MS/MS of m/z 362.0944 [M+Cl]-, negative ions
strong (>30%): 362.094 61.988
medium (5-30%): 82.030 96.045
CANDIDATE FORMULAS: C14H21N3O4S (-0.9 ppm), C12H15F2N7O2 (-1.6 ppm), C15H22FN3S2 (+3.3 ppm), C14H24ClF2NOS (+4.5 ppm); 24 CHNOPSFCl formulas within 5 ppm
FORMULA: C14H21N3O4S
SMILES: C(NC(=O)NC1(C)COC1)c1cccc(N(C)S(C)(=O)=O)c1
INSTRUMENT: Orbitrap ID-X
COLLISION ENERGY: merged NCE 15/20/30/60
